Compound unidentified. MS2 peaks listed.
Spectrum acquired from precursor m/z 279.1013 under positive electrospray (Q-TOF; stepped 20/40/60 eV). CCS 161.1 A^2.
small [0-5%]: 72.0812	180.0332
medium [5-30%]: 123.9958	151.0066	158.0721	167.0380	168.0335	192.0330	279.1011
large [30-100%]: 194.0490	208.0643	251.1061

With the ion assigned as [M+H]+, the free molecule has mass 279.1013 - 1.0073 = 278.0940.
10 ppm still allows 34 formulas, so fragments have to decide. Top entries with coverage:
C8H12F2N6O3 +0.5 ppm, 100%
C13H15ClN4O +2.1 ppm, 100%
C12H15N4O2P +2.7 ppm, 100%
C11H14N6OS -3.4 ppm, 100%
Tie-break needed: C13H15ClN4O = C8H12F2N6O3 on fragment coverage. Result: C13H15ClN4O (+2.1 ppm, RDBE 8).
Diagnostic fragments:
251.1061 C12H16ClN4+, loss of carbon monoxide (CO)
208.0643 C10H11ClN3+, loss of C3H5NO
194.0490 C9H9ClN3+, loss of C4H7NO
192.0330 C9H7ClN3+, loss of C4H9NO
167.0380 C8H8ClN2+, loss of C5H8N2O
Substructures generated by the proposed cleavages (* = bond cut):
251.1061 *CN(CCN(*)CC)c1nc(C)c(C#N)cc1Cl
208.0643 *CCN(C*)c1nc(C)c(C#N)cc1Cl
Note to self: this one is CCN1CCN(c2nc(C)c(C#N)cc2Cl)CC1=O, C13H15ClN4O.
Closely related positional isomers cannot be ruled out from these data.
